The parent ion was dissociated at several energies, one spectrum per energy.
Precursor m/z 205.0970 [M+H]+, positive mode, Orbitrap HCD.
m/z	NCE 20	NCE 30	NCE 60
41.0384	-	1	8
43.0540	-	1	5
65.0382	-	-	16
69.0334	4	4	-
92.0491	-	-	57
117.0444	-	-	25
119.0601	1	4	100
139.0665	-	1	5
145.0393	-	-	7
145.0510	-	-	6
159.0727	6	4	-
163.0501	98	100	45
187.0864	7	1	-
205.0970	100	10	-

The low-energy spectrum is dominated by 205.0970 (C11H13N2O2+), the high-energy spectrum by 119.0601 (C7H7N2+).
Q: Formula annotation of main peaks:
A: 163.0501 C8H7N2O2+, 119.0601 C7H7N2+, 117.0444 C7H5N2+
Q: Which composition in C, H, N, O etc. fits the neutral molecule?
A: C11H12N2O2
Q: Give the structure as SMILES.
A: c1nc2cc(C(=O)O)ccc2n1C(C)C
